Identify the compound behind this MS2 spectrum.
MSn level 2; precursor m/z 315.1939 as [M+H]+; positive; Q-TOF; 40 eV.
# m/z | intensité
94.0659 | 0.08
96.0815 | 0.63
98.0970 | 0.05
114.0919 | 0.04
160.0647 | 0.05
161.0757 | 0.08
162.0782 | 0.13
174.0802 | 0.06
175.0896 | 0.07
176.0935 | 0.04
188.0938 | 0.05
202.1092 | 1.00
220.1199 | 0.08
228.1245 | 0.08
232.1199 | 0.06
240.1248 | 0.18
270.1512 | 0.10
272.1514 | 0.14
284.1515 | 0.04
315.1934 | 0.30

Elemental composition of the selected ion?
C16H23N6O+
Propose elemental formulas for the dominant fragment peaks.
272.1514 C14H18N5O+, 240.1248 C13H14N5+, 202.1092 C10H12N5+, 162.0782 C7H8N5+, 96.0815 C6H10N+
Anyone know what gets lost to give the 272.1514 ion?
C2H5N
What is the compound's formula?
C16H22N6O
Which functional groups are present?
tertiary amine, aniline nitrogen, piperidine, morpholine, imidazole, pyrimidine
Predicted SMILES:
CN1CCC2OCCN(c3ncnc4c3ncn4C3CC3)C2C1
Q: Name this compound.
9-cyclopropyl-6-{6-methyl-octahydro-2H-pyrido[4,3-b][1,4]oxazin-4-yl}-9H-purine
